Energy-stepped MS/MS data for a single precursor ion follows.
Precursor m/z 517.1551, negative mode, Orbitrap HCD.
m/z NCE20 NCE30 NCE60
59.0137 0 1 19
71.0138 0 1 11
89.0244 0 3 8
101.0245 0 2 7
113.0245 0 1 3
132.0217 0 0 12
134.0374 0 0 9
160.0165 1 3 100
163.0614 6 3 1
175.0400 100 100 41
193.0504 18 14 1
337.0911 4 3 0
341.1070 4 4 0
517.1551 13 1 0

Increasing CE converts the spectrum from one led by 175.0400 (C10H7O3-) to one led by 160.0165 (C9H4O3-).
ADDUCT	[M-H]-
FORMULA	C22H30O14
NP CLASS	Shikimates and Phenylpropanoids; Phenylpropanoids (C6-C3)
SMILES	COc1cc(C=CC(=O)OC2C(O)C(CO)OC2(CO)OC2OC(CO)C(O)C(O)C2O)ccc1O
NAME	Sibiricose A5
